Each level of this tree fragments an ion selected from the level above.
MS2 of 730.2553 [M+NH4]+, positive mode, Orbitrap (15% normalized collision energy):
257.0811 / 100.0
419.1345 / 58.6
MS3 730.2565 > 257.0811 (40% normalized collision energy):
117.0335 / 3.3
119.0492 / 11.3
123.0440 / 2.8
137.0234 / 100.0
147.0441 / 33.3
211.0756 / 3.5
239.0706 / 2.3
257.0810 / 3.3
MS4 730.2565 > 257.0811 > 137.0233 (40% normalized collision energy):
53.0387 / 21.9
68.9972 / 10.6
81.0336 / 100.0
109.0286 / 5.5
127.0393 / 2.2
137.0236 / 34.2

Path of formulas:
C32H44NO18+ -(C17H31NO14)-> C15H13O4+ -(C8H8O)-> C7H5O3+
{"formula": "C32H40O18", "np_class": "Shikimates and Phenylpropanoids; Flavonoids; Flavanones", "smiles": "O=C1CC(c2ccc(OC3OC(CO)C(O)C(O)C3OC3OCC(O)(CO)C3O)cc2)Oc2cc(OC3OC(CO)C(O)C(O)C3O)ccc21", "name": "Glucoquiritin apioside"}
